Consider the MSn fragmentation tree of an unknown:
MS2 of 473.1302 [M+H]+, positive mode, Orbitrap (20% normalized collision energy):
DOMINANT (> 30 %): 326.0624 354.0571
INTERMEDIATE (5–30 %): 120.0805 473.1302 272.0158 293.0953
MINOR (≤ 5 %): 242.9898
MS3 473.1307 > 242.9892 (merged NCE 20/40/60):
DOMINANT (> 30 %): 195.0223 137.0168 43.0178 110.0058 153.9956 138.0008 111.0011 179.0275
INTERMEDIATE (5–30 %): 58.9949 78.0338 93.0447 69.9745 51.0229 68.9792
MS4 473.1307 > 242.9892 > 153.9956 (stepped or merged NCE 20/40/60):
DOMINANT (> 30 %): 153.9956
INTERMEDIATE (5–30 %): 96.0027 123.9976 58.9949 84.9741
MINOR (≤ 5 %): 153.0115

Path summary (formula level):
C22H25N4O4S2+ -(C14H18N2O)-> C8H7N2O3S2+ -(C2H3NOS)-> C6H4NO2S+
{"formula": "C22H24N4O4S2", "smiles": "Cc1nc(-c2cc(S(=O)(=O)N3CCC(C(=O)N4CCc5ccccc54)CC3)c(C)s2)no1"}
